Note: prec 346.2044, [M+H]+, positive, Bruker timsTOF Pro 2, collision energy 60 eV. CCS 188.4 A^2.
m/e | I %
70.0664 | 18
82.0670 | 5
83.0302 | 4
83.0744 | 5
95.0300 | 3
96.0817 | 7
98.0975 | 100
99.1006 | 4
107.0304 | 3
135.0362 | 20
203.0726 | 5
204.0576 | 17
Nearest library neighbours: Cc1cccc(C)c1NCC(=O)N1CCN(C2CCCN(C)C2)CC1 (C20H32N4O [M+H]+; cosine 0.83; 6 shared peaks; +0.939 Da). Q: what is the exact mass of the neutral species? 345.1965. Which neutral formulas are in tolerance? C18H24FN5O (+1.8 ppm), C19H33Cl2N (-5.5 ppm), C17H28FNO5 (+5.7 ppm), C20H27NO4 (+9.0 ppm), C17H32ClN3S (-9.9 ppm); 27 CHNOPSFCl formulas within 10 ppm. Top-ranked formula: C18H24FN5O. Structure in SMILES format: CCN(C(=O)c1nc(C)n(-c2ccc(F)cc2)n1)C1CCN(C)CC1. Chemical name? N-ethyl-1-(4-fluorophenyl)-5-methyl-N-(1-methylpiperidin-4-yl)-1H-1,2,4-triazole-3-carboxamide.
